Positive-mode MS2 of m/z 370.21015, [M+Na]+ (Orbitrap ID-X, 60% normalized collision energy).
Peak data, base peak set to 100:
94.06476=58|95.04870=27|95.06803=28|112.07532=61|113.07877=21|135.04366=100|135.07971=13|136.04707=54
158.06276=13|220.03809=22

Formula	C19H29N3O3
Groups	amide; methoxy; tertiary amine; benzene ring
Smiles	CCN(CC)C(=O)CN1CCCN(C(=O)c2ccccc2OC)CC1
